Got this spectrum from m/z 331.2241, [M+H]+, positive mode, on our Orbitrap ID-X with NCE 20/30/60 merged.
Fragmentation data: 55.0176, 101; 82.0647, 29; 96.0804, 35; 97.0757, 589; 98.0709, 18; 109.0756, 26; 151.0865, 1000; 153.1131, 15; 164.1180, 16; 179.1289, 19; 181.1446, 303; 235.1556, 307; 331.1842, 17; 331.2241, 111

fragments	235.1556 C12H19N4O+; 181.1446 C9H17N4+; 151.0865 C8H11N2O+; 97.0757 C5H9N2+; 55.0176 C3H3O+
formula	C17H26N6O
smiles	CCn1cnnc1C1CCN(C(=O)CCn2nc(C)cc2C)CC1
name	3-(3,5-DIMETHYL-1H-PYRAZOL-1-YL)-1-[4-(4-ETHYL-4H-1,2,4-TRIAZOL-3-YL)PIPERIDIN-1-YL]PROPAN-1-ONE
